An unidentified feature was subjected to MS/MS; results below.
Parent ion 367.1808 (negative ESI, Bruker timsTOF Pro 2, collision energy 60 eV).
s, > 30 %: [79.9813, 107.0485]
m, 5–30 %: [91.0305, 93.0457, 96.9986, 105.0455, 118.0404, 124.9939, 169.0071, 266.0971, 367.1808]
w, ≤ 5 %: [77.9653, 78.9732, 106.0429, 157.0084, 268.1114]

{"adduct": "[M-H]-", "neutral_mass": "368.1882", "formula": "C17H28N4O3S", "smiles": "NS(=O)(=O)c1cccnc1NCC1(CN2CCOCC2)CCCCC1", "name": "2-[({1-[(morpholin-4-yl)methyl]cyclohexyl}methyl)amino]pyridine-3-sulfonamide"}
